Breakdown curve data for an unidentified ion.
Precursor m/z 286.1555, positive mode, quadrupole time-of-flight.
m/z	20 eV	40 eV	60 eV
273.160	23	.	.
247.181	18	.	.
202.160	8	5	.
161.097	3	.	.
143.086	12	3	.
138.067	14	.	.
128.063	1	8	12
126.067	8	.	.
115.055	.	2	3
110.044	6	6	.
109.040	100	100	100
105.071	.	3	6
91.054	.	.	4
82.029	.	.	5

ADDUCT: [M+H]+
FRAGMENTS: 143.086 C11H11+, 138.067 C6H8N3O+, 128.063 C10H8+, 109.040 C5H5N2O+
FORMULA: C16H19N3O2
SMILES: O=C(NCC1CCOC1c1ccccc1)c1cnn(C)c1
